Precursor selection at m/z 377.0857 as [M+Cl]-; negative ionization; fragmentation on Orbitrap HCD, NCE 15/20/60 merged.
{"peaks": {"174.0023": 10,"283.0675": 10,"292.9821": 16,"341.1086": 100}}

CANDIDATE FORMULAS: C14H19FN4O3S (+0.3 ppm), C11H24Cl2N6S (+0.8 ppm), C9H23ClN8S2 (-3.7 ppm); 36 CHNOPSFCl formulas within 5 ppm
FORMULA: C14H19FN4O3S
FRAGMENTS: 341.1086 C14H18FN4O3S-
NEUTRAL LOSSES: ClH (hydrogen chloride) to 341.1086
SMILES: C(Nc1ccc(F)cc1S(=O)(=O)NC(C)CO)c1ccn(C)n1
